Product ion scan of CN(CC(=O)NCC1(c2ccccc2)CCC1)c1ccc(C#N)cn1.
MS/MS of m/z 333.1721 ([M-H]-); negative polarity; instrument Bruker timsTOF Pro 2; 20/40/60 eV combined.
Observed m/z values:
103.0307(54) "C6H3N2-"
131.0493(20) "C9H7O-"
146.0731(100) "C8H8N3-"
157.0308(2) "C8H3N3O-"
172.0522(9) "C9H6N3O-"
333.1729(81) "C20H21N4O-"
CCS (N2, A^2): 183.8
